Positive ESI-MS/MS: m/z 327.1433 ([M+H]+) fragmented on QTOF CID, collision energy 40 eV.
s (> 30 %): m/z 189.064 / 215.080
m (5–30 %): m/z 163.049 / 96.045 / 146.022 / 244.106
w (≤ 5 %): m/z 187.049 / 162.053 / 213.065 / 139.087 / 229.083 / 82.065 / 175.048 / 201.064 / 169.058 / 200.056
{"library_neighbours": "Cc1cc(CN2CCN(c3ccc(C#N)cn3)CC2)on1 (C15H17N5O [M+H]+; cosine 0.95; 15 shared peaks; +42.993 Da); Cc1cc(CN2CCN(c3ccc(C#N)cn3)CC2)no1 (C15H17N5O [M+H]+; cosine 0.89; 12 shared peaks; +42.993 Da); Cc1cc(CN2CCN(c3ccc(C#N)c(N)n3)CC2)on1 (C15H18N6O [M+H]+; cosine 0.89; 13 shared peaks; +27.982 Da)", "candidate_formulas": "C11H23ClN4O5 (+1.0 ppm), C15H17F3N4O (+1.8 ppm), C18H16F2N4 (+5.3 ppm); 47 CHNOPSFCl formulas within 10 ppm", "formula": "C15H17F3N4O", "groups": "tertiary amine, pyridine, piperazine, trifluoromethyl", "smiles": "Cc1cc(CN2CCN(c3ccc(C(F)(F)F)cn3)CC2)on1", "name": "1-[(3-methyl-1,2-oxazol-5-yl)methyl]-4-[5-(trifluoromethyl)pyridin-2-yl]piperazine"}
